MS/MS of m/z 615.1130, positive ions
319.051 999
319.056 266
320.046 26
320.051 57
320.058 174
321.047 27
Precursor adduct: [2M+Na]+. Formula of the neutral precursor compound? C13H13FN2O3S. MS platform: Bruker timsTOF Pro 2. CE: 20 eV.
